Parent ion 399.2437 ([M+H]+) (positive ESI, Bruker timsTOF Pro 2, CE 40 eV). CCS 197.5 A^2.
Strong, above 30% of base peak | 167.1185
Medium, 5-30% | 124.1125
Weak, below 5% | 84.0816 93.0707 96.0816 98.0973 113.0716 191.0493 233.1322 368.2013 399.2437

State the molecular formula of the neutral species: C19H34N4O3S
Which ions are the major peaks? 167.1185 C9H15N2O+; 124.1125 C8H14N+
Precursor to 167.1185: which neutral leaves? C10H20N2O2S
Compute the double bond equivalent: 5
Deduced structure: CN1C2CCC1CC(NC(=O)N1CCCC(S(=O)(=O)NC3CCCC3)C1)C2
Structure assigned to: 3-(cyclopentylsulfamoyl)-N-{8-methyl-8-azabicyclo[3.2.1]octan-3-yl}piperidine-1-carboxamide
